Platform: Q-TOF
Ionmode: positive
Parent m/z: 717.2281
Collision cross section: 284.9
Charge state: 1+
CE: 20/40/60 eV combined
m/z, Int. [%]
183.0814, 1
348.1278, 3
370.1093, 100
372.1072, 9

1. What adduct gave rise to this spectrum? [2M+Na]+
2. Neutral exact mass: 347.1191
3. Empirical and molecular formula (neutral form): C18H21NO4S
4. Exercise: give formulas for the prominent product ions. 370.1093 C18H21NNaO4S+
5. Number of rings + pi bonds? 9
6. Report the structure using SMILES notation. C(NS(=O)(=O)c1ccc(-c2ccc(OC)cc2)cc1)C1CCCO1
